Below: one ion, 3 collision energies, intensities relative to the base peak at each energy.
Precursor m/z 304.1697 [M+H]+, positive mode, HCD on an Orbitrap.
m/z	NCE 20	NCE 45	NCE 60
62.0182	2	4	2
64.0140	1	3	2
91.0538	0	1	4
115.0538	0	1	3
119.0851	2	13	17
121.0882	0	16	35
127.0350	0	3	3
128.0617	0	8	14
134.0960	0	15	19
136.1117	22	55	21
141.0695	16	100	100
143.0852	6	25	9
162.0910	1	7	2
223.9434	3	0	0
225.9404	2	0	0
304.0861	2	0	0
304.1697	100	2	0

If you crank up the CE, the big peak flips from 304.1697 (C21H22NO+) to 141.0695 (C11H9+).
1. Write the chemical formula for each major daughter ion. 143.0852 C11H11+, 141.0695 C11H9+, 136.1117 C9H14N+, 134.0960 C9H12N+, 128.0617 C10H8+, 121.0882 C8H11N+, 119.0851 C9H11+
2. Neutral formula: C21H21NO
3. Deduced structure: Cc1cc(C)c(NC(=O)Cc2cccc3ccccc23)c(C)c1
